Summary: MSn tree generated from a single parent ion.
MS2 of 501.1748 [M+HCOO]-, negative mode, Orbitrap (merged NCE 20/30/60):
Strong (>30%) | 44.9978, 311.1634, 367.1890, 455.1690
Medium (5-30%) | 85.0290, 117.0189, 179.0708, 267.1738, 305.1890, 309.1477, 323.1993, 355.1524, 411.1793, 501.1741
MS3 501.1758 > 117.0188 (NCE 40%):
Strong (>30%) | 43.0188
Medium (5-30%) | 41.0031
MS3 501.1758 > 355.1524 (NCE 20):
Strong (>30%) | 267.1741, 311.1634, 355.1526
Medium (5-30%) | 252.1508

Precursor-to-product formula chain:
C26H29O10- -(C5H6O5)-> C21H23O5-
formula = C25H28O8
class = Organoheterocyclic compounds > Furopyrans
smiles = C=C1C2(C=CC(=O)OC2(C)C)CCC2(C)C13OC14C(=O)OC(C)(C(=C)C12C(=O)OC4C)C3O
name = Dehydroaustinol
main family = Trichocomaceae
